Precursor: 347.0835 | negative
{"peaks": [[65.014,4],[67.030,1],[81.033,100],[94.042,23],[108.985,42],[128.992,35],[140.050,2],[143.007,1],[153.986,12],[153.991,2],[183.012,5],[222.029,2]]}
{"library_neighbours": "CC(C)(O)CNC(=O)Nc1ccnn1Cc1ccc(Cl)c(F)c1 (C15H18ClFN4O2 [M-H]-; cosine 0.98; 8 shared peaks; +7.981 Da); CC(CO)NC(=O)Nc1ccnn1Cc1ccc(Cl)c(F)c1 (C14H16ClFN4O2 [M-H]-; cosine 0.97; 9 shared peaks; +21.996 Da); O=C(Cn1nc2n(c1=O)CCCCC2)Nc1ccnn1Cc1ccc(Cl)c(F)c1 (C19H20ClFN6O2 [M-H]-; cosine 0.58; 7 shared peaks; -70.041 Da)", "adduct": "[M-H]-", "neutral_mass": "348.0902", "formula": "C15H14ClFN6O", "fragments": "128.992 C6H3ClF-, 108.985 C6H2Cl-, 65.014 C3HN2-", "smiles": "Cn1cc(NC(=O)Nc2ccnn2Cc2ccc(Cl)c(F)c2)cn1", "name": "1-{1-[(4-chloro-3-fluorophenyl)methyl]-1H-pyrazol-5-yl}-3-(1-methyl-1H-pyrazol-4-yl)urea", "instrument": "Bruker timsTOF Pro 2", "collision_energy": "60 eV", "ccs": "183.6"}
